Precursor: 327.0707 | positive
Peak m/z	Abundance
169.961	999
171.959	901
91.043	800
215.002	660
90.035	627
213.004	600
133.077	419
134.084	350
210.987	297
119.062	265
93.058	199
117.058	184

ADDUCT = [M+H]+
FORMULA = C14H19BrN2O2
FRAGMENTS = 213.004 C8H10BrN2+, 210.987 C8H8BrN2+, 169.961 C6H5BrN+, 134.084 C8H10N2+, 133.077 C8H9N2+, 119.062 C7H7N2+, 91.043 C6H5N+, 90.035 C6H4N+
SMILES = Cc1cc(Br)cnc1N1CCOC(C2CCCO2)C1
NAME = 4-(5-bromo-3-methylpyridin-2-yl)-2-(oxolan-2-yl)morpholine
INSTRUMENT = Bruker timsTOF Pro 2
COLLISION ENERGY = 60 eV
CCS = 161.3
